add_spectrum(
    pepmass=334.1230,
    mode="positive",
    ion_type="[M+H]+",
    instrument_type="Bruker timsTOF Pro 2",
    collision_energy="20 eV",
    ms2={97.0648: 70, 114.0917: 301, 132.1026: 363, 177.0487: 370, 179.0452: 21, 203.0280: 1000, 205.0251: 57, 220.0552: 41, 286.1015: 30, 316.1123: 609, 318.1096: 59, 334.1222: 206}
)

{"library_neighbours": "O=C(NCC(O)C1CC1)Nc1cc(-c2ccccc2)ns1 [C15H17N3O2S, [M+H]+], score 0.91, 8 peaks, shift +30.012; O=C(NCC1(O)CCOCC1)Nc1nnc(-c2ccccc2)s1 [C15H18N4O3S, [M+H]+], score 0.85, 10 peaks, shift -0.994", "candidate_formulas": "C11H22F3N3OS2 (+0.3 ppm), C13H17F6NO2 (-1.9 ppm), C16H19N3O3S (+3.0 ppm), C11H25FNO5PS (-5.4 ppm), C13H23N3O3S2 (-7.1 ppm); 68 CHNOPSFCl formulas within 10 ppm", "formula": "C16H19N3O3S", "neutral_losses": "H2O (water) to 316.1123", "smiles": "O=C(NCC1(O)CCOCC1)Nc1ncc(-c2ccccc2)s1"}
